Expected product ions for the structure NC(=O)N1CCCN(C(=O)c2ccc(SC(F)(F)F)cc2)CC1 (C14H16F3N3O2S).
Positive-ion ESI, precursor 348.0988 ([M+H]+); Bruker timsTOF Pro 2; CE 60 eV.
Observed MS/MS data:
high (30-100%):
95.030	127.002	135.999	176.999 [C7H4F3S+]	204.995
mid (5-30%):
108.004	145.027	156.993
low (0-5%):
75.024	133.026
